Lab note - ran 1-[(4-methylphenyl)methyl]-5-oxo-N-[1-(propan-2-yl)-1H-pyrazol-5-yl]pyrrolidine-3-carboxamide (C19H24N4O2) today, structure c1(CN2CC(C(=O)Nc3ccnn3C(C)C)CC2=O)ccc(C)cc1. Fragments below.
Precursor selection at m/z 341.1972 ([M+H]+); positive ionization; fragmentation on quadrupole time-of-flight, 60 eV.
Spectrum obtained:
77.0389 156
79.0545 153
84.0557 20
103.0546 143
105.0702 999
120.0559 50
138.0664 31
150.0665 23
Collision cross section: 176.6
